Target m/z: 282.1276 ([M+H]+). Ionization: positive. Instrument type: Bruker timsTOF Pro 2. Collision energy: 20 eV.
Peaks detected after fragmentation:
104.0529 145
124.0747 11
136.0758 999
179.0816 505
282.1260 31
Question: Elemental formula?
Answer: C13H19N3O2S
Question: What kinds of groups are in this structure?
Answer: urea, thioether, pyridine
Question: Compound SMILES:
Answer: c1(C)cc(C)c(CNC(=O)N2CCSCC2)c(=O)[nH]1
Question: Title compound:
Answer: N-[(4,6-dimethyl-2-oxo-1,2-dihydropyridin-3-yl)methyl]thiomorpholine-4-carboxamide
